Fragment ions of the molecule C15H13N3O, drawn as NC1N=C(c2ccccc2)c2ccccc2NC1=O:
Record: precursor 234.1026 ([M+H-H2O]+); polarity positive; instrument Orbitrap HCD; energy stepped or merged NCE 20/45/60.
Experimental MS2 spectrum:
strong (>30%): 129.0443 207.0916 234.1027
medium (5-30%): 104.0490 130.0396
